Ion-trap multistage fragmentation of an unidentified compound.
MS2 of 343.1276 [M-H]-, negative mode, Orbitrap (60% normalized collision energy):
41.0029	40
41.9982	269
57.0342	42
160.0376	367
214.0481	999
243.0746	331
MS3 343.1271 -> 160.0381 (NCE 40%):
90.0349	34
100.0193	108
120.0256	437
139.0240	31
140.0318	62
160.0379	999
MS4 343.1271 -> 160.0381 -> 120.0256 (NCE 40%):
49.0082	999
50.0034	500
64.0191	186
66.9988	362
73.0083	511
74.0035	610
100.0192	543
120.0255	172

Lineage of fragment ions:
C16H18F3N2O3- -(C9H13NO3)-> C7H5F3N- -(F2H2)-> C7H3FN-
Which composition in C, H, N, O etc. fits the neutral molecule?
C16H19F3N2O3
Identify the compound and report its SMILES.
CC(C)(C)OC(=O)N1CC(C(=O)Nc2cccc(C(F)(F)F)c2)C1
